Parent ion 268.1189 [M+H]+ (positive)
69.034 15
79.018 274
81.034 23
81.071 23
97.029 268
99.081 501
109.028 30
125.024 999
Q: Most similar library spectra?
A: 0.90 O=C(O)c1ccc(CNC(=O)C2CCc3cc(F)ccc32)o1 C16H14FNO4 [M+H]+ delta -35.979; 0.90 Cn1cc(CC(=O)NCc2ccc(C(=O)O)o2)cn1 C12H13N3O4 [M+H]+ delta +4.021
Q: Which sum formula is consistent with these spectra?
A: C13H17NO5
Q: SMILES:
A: C1CCOCC1(C)C(=O)NCc1ccc(C(=O)O)o1
Q: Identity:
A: 5-{[(3-methyloxan-3-yl)formamido]methyl}furan-2-carboxylic acid
Q: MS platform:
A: Bruker timsTOF Pro 2
Q: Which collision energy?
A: 40 eV
Q: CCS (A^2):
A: 157.6
